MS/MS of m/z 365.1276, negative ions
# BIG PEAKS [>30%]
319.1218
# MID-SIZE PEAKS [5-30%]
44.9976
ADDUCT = [M+HCOO]-
CANDIDATE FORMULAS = C17H21ClN2O2 (+0.8 ppm), C15H25FO2S2 (+4.4 ppm), C7H22ClFN8OS (-5.0 ppm); 26 CHNOPSFCl formulas within 5 ppm
FORMULA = C17H21ClN2O2
FRAGMENTS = 319.1218 C17H20ClN2O2-
SMILES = O=C(Nc1ccc(Cl)c(C(=O)NC2CCCCC2)c1)C1CC1
NAME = 2-chloro-N-cyclohexyl-5-[(cyclopropylcarbonyl)amino]benzamide
INSTRUMENT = Orbitrap ID-X
COLLISION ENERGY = 15% (normalized)
